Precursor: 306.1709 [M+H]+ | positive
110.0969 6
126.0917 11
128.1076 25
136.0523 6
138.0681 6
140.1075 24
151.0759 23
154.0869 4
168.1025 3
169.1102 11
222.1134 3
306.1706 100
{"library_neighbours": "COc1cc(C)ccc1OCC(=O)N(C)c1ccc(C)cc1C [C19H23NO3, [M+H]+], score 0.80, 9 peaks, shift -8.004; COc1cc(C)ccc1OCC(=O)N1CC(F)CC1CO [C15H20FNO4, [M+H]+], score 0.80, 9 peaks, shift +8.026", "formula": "C17H23NO4", "precursor_ion": "C17H24NO4+", "fragments": "169.1102 C9H15NO2+; 151.0759 C9H11O2+; 140.1075 C8H14NO+; 128.1076 C7H14NO+; 126.0917 C7H12NO+", "groups": "amide, methoxy, benzene ring, morpholine", "smiles": "COc1cc(C)ccc1OCC(=O)N1CCOC(C2CC2)C1", "name": "1-(2-cyclopropylmorpholin-4-yl)-2-(2-methoxy-4-methylphenoxy)ethan-1-one", "instrument": "Bruker timsTOF Pro 2", "collision_energy": "20 eV", "ccs": "175.7"}
